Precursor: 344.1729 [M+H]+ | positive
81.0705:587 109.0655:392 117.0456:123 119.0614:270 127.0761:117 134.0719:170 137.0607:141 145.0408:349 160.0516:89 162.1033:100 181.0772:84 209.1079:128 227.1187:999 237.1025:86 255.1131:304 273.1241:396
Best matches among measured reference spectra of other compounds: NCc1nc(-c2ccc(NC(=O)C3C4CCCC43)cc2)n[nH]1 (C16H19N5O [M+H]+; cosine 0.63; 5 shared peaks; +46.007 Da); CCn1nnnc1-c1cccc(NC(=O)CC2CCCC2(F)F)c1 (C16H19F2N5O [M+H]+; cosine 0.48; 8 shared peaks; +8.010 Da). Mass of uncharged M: 343.1644. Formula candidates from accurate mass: C16H26ClN3O3 (-1.9 ppm), C17H21N5O3 (+3.5 ppm), C12H21F4N5O2 (+7.2 ppm); 42 CHNOPSFCl formulas within 10 ppm. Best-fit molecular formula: C17H21N5O3. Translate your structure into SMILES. CCn1nnnc1-c1cccc(NC(=O)C2CCC(C(=O)O)CC2)c1. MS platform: Bruker timsTOF Pro 2. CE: 40 eV. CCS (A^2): 191.7.
